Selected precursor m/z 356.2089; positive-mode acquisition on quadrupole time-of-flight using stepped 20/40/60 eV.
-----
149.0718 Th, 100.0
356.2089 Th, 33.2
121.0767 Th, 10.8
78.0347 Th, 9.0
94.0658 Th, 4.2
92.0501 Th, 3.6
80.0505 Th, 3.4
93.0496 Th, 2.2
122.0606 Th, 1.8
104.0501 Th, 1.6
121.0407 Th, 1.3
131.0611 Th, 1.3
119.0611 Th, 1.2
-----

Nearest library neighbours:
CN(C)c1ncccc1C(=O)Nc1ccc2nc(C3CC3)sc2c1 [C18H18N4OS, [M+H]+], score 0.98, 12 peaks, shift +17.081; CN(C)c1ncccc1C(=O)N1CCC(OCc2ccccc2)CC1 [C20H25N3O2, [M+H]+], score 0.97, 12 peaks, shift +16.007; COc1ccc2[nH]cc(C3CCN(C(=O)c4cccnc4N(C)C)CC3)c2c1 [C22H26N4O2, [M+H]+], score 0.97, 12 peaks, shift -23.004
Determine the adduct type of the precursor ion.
[M+H]+
Suggest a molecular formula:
C19H25N5O2
Top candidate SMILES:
c1cnc(N(C)C)c(C(=O)N2CC3CCCC3(c3nnc(CC)o3)C2)c1
